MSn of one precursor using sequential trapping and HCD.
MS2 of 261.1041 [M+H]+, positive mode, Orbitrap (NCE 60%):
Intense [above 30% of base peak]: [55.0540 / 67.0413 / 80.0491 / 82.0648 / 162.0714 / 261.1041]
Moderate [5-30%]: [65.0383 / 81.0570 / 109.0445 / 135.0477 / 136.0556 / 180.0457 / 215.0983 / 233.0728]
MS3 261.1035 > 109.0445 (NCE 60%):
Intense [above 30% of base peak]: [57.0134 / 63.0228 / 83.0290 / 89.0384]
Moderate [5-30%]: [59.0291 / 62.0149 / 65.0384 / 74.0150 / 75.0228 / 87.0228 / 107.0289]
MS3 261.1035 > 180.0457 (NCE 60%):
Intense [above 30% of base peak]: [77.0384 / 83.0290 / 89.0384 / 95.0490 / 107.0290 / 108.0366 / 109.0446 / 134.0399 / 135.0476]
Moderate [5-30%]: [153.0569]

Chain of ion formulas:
C14H14FN2O2+ -(C7H8N2O2)-> C7H6F+
FORMULA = C14H13FN2O2
SMILES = n1cn(-c2cc(C(=O)O)c(F)cc2C)cc1C1CC1
